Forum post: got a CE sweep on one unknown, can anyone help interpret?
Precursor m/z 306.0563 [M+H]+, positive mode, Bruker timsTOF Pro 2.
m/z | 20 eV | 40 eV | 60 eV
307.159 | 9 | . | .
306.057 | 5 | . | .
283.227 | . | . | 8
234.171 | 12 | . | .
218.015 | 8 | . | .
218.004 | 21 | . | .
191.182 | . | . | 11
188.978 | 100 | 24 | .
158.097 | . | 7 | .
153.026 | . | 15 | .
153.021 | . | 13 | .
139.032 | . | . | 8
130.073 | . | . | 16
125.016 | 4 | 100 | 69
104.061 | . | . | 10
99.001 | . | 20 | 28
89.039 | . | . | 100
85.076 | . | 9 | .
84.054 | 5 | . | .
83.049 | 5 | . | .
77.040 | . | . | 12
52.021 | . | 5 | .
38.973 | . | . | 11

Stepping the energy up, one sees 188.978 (C7H6ClO2S+) lose its lead to 89.039 (C7H5+).
formula	C12H16ClNO4S
smiles	Cc1ccc(S(=O)(=O)NCC2(CO)COC2)cc1Cl
